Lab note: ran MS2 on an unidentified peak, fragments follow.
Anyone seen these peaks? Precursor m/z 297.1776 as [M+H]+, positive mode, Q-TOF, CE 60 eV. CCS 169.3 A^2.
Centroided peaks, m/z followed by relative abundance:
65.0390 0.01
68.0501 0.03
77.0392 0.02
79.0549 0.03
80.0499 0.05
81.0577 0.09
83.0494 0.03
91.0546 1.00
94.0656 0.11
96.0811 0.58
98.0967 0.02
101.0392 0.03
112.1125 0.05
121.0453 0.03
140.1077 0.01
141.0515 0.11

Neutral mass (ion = [M+H]+): 297.1776 - 1.0073 = 296.1703 Da.
Mass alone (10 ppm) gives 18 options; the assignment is C16H22F2N2O, error +1.0 ppm, RDBE 6.
How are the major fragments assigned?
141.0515 C8H7F2+, loss of C8H16N2O
112.1125 C7H14N+, loss of C9H9F2NO
96.0811 C6H10N+, loss of C10H13F2NO
94.0656 C6H8N+, loss of C10H15F2NO
91.0546 C7H7+, loss of C9H16F2N2O; benzyl/tropylium
81.0577 C5H7N+, loss of C11H16F2NO
80.0499 C5H6N+, loss of C11H17F2NO
Fragment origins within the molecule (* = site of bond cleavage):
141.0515 *C(c1ccccc1)C(F)F
112.1125 *CC1CCN(C)CC1
96.0811 *C1CCN(C)CC1
94.0656 *CC1CCN(*)CC1
ID: C1(CC(=O)NC(c2ccccc2)C(F)F)CCN(C)CC1  FORMULA: C16H22F2N2O
